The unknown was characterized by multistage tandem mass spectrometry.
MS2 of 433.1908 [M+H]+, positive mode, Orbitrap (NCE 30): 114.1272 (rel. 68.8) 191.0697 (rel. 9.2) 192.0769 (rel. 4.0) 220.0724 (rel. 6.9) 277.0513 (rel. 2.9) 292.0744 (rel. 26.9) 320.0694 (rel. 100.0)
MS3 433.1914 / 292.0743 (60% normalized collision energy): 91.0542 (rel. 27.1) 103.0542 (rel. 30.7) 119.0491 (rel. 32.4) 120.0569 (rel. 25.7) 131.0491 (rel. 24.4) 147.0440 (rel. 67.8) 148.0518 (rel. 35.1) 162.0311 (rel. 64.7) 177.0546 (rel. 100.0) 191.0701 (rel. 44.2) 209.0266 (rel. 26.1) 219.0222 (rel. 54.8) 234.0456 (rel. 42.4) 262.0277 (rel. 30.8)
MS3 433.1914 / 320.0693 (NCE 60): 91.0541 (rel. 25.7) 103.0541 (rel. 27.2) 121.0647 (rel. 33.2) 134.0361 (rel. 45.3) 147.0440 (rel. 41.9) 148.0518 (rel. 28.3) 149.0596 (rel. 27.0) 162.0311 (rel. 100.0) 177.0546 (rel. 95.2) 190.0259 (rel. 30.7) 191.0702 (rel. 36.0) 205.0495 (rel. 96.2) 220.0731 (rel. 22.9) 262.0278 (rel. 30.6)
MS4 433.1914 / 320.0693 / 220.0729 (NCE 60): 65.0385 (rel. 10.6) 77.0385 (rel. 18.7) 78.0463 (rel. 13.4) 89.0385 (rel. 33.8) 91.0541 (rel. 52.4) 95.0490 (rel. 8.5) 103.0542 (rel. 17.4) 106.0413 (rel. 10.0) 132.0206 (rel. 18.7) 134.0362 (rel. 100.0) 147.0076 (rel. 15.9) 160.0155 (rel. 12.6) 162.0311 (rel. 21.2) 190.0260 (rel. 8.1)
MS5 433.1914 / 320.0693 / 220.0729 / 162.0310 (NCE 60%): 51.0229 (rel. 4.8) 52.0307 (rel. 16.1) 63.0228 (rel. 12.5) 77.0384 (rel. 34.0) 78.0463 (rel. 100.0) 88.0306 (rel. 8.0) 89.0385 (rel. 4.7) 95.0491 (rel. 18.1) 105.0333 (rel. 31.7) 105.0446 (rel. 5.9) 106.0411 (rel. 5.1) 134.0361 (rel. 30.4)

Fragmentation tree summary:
C21H29N4O4S+, minus C8H15NO gives C13H14N3O3S+
C21H29N4O4S+, minus C7H15N gives C14H14N3O4S+
1. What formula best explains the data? C21H28N4O4S
2. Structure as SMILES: COc1ccc(C(c2sc3ncnn3c2O)N(C)C2CCCCC2)c(OC)c1OC
